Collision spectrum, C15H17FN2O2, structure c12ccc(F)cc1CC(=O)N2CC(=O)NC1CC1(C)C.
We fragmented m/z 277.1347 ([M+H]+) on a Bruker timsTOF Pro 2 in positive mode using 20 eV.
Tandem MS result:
mz	RA	ion
86.0973	159	C5H12N+
136.0564	320	C8H7FN+
164.0512	999	C9H7FNO+
192.0461	175	C10H7FNO2+
209.0735	21	C10H10FN2O2+
Ion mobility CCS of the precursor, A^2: 164.8
